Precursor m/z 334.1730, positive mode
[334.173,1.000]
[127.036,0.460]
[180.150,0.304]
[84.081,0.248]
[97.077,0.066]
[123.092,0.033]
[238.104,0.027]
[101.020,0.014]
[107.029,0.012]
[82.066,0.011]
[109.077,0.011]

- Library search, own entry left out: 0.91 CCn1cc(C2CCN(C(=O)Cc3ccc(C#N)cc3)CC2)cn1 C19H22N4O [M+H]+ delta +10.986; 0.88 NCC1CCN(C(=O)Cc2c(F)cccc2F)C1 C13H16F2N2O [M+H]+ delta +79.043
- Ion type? [M+H]+
- Formula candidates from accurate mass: C9H24FN5O7 (-0.8 ppm), C18H21F2N3O (+1.4 ppm), C10H25F2N5O3S (+3.3 ppm), C16H26F2NO2P (-3.6 ppm), C13H27F3NO3P (-7.0 ppm); 33 CHNOPSFCl formulas within 10 ppm
- Empirical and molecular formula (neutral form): C18H21F2N3O
- Key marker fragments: 84.081 = tetrahydropyridinium (piperidine type)
- Structural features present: amide, benzene ring, piperidine, pyrazole, aryl fluoride
- Suggested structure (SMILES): c1(CC(=O)N2CCC(c3cnn(CC)c3)CC2)cc(F)ccc1F
- Which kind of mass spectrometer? Bruker timsTOF Pro 2
- Collision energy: stepped 20/40/60 eV
- CCS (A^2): 170.4
